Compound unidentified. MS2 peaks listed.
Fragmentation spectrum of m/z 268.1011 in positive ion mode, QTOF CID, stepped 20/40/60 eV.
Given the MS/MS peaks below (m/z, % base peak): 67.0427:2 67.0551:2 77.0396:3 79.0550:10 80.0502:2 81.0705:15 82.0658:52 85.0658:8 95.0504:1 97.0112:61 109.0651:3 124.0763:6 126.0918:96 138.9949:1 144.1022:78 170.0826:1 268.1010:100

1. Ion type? [M+H]+
2. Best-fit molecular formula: C13H17NO3S
3. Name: 3-{1-[2-(thiophen-3-yl)acetyl]pyrrolidin-3-yl}propanoic acid
4. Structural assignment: O=C(O)CCC1CCN(C(=O)Cc2ccsc2)C1
